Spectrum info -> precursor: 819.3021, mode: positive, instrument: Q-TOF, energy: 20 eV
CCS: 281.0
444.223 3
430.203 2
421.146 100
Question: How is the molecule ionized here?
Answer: [2M+Na]+
Question: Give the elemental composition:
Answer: C21H20F2N4O2
Question: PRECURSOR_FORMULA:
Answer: C42H40F4N8NaO4+
